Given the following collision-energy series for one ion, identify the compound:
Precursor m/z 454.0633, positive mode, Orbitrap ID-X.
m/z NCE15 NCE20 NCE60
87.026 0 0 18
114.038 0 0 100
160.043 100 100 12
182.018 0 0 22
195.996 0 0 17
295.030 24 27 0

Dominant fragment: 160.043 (C6H10NO2S+) at low energy, 114.038 (C5H8NS+) at high energy.
Ion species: [M+H]+
Give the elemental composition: C19H17ClFN3O5S
State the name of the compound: Flucloxacillin
Tentative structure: Cc1onc(-c2c(F)cccc2Cl)c1C(=O)NC1C(=O)N2C1SC(C)(C)C2C(=O)O
